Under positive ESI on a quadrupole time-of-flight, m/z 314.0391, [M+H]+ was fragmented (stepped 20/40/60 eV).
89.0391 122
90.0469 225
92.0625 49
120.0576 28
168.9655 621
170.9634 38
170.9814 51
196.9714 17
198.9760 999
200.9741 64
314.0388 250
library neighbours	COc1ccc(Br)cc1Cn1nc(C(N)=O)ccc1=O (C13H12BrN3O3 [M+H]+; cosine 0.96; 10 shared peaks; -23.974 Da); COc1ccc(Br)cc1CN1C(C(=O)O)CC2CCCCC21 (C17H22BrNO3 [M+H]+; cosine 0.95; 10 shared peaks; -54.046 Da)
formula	C13H16BrNO3
groups	carboxylic acid; methoxy; tertiary amine; benzene ring; pyrrolidine; aryl bromide
smiles	COc1ccc(Br)cc1CN1CCCC1C(=O)O
